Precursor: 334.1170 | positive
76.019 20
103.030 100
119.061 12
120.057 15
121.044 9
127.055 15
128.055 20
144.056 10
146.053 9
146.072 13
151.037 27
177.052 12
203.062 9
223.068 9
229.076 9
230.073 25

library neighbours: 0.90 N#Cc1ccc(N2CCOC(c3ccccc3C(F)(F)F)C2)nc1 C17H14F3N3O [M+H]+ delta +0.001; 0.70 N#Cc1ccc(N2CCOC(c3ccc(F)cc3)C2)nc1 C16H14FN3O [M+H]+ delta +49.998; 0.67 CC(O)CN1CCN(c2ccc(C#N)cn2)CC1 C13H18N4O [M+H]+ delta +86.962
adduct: [M+H]+
formula: C17H14F3N3O
smiles: N#Cc1cccc(N2CCOC(c3ccccc3C(F)(F)F)C2)n1
instrument: Bruker timsTOF Pro 2
collision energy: 60 eV
